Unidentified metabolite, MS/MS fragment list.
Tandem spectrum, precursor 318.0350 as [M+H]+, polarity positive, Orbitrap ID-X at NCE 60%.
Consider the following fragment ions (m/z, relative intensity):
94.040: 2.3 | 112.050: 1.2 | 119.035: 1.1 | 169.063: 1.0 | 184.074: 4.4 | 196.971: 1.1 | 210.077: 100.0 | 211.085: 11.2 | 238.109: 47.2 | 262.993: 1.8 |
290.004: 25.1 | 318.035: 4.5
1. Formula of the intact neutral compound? C13H12BrN5
2. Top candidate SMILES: CCn1cnc2c(Nc3cccc(Br)c3)ncnc21
3. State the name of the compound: N-(3-bromophenyl)-9-ethyl-9H-purin-6-amine
